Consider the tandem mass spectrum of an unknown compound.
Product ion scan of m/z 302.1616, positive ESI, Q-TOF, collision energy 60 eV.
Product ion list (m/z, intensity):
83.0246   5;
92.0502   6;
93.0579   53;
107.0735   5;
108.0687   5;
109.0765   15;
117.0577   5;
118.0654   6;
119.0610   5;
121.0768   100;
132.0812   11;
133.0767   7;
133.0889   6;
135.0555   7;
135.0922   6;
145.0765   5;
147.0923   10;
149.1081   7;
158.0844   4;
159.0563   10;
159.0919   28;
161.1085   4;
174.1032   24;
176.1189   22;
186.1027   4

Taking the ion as [M+H]+, the neutral mass is 302.1616 - 1.0073 = 301.1543 Da.
Only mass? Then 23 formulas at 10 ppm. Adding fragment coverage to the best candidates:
C15H19N5O2 +1.5 ppm, 100%
C12H20FN5O3 -2.3 ppm, 80%
C13H24N3O3P -4.0 ppm, 80%
C13H18F3N5 +9.6 ppm, 93%
C12H23N5O2S -9.7 ppm, 80%
In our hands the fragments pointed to C15H19N5O2: +1.5 ppm, RDBE 9.
Consistent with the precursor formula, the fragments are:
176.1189 C10H14N3+, loss of C5H6N2O2
174.1032 C10H12N3+, loss of C5H8N2O2
159.0919 C10H11N2+, loss of C5H9N3O2
147.0923 C9H11N2+, loss of C6H9N3O2
133.0767 C8H9N2+, loss of C7H11N3O2
132.0812 C9H10N+, loss of C6H10N4O2
121.0768 C7H9N2+, loss of C8H11N3O2
109.0765 C6H9N2+, loss of C9H11N3O2
93.0579 C6H7N+, loss of C9H13N4O2
Bond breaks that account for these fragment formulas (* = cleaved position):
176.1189 *NC1(*)CCN(c2ccnc(C)c2)C1
174.1032 *NC1(*)CCN(c2ccnc(C)c2)C1
159.0919 *C1(*)CCN(c2ccnc(C)c2)C1
147.0923 *CCN(C*)c1ccnc(C)c1
Hit: N-[3-(3-methyl-1,2,4-oxadiazol-5-yl)-1-(2-methylpyridin-4-yl)pyrrolidin-3-yl]acetamide, C15H19N5O2, CC(=O)NC1(c2nc(C)no2)CCN(c2ccnc(C)c2)C1
